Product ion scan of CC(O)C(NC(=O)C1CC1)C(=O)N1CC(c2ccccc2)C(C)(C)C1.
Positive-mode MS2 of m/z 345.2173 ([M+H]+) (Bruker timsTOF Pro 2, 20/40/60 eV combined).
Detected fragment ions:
**LARGE** 176.1441 [C12H18N+]
**MEDIUM** 69.0335 [C4H5O+]	91.0542 [C7H7+]	142.0868 [C7H12NO2+]	170.0818 [C8H12NO3+]
**SMALL** 74.0601 [C3H8NO+]	117.0703 [C9H9+]	124.0764 [C7H10NO+]	159.1176 [C12H15+]	327.2070 [C20H27N2O2+]	345.2178 [C20H29N2O3+]
Collision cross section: 186.9
